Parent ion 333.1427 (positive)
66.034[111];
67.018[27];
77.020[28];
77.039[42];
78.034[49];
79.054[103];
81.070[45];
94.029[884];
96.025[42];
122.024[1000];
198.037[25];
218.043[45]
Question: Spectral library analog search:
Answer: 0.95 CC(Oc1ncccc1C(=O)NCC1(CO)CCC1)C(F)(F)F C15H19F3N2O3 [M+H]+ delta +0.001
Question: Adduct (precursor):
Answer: [M+H]+
Question: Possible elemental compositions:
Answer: C15H19F3N2O3 (+1.9 ppm), C15H22F2N2O2S (-4.8 ppm), C15H25ClN2O2S (+8.7 ppm), C13H18F6N2O (+9.3 ppm); 60 CHNOPSFCl formulas within 10 ppm
Question: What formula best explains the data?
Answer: C15H19F3N2O3
Question: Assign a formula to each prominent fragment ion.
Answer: 79.054 C6H7+; 78.034 C5H4N+; 66.034 C4H4N+
Question: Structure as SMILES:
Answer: C1CC1(CCO)CNC(=O)c1cccnc1OC(C)C(F)(F)F
Question: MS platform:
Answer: Bruker timsTOF Pro 2
Question: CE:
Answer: 60 eV
Question: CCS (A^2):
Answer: 168.5
